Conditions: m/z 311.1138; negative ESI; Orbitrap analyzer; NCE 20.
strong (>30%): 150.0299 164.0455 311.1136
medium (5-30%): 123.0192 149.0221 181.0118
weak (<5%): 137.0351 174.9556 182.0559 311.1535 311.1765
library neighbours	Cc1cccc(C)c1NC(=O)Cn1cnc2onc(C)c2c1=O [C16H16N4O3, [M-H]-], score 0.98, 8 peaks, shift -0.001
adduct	[M-H]-
candidate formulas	C11H16F4N4O2 (+0.4 ppm), C8H17F5N4O3 (-3.2 ppm), C16H16N4O3 (-3.7 ppm), C8H18ClFN8O2 (-4.6 ppm); 23 CHNOPSFCl formulas within 5 ppm
formula	C16H16N4O3
fragments	164.0455 C7H6N3O2-; 150.0299 C6H4N3O2-; 149.0221 C6H3N3O2-
smiles	N(C(=O)Cn1cnc2onc(C)c2c1=O)c1ccc(CC)cc1
name	N-(4-ETHYLPHENYL)-2-{3-METHYL-4-OXO-4H,5H-[1,2]OXAZOLO[5,4-D]PYRIMIDIN-5-YL}ACETAMIDE
